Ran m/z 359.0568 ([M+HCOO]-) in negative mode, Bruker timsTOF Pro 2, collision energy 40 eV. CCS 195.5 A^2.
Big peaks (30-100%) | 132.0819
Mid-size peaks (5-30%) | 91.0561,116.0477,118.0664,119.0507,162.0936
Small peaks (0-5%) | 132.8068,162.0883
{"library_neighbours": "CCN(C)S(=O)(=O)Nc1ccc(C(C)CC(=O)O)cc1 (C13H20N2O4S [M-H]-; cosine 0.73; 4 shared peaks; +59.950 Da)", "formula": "C14H16Cl2N2O2", "precursor_ion": "C15H17Cl2N2O4-", "fragments": "162.0936 C10H12NO-, 132.0819 C9H10N-, 91.0561 C7H7-", "smiles": "c1ccccc1C1CN(C(=O)NCC=C(Cl)Cl)CCO1"}
